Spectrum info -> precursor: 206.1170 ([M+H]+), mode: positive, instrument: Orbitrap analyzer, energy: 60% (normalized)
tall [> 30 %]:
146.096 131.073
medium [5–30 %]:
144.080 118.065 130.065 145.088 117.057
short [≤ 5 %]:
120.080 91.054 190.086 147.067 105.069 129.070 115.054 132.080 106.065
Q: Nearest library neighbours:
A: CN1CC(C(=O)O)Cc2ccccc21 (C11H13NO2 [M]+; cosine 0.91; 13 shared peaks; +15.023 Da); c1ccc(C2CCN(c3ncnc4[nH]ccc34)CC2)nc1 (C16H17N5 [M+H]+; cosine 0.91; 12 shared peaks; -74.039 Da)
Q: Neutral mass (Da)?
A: 205.1103
Q: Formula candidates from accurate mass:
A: C7H16ClN5 (+1.5 ppm), C12H15NO2 (-2.7 ppm), C5H12FN7O (+4.8 ppm)
Q: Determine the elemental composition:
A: C12H15NO2
Q: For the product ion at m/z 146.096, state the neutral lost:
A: C2H4O2
Q: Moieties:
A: carboxylic acid, aniline nitrogen, benzene ring
Q: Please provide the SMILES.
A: CN(C)c1ccc(C2(C(=O)O)CC2)cc1
